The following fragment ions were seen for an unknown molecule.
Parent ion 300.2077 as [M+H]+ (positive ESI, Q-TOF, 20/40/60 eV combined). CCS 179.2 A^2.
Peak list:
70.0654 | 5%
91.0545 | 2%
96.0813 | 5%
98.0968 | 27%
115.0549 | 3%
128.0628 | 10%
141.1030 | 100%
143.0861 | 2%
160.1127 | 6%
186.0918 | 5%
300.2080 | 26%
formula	C18H25N3O
smiles	c1ccc(C2=CCCN(C(=O)NCC3CCCN3C)C2)cc1
